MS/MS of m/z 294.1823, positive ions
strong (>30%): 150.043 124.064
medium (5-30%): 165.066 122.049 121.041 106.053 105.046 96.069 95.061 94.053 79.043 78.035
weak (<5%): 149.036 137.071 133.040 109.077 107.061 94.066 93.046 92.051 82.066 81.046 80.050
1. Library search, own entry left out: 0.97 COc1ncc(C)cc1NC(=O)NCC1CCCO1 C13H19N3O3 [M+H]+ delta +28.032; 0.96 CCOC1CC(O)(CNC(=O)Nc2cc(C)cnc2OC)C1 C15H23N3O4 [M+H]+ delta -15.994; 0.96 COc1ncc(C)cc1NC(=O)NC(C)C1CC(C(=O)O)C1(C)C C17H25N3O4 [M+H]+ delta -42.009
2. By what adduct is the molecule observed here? [M+H]+
3. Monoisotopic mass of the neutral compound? 293.1739
4. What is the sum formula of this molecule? C15H23N3O3
5. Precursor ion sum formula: C15H24N3O3+
6. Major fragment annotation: 150.043 C7H6N2O2+, 124.064 C6H8N2O+, 95.061 C5H7N2+
7. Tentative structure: COc1ncc(C)cc1NC(=O)NCC1(O)CCCCC1
8. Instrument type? Bruker timsTOF Pro 2
9. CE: 60 eV
10. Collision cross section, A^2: 175.6
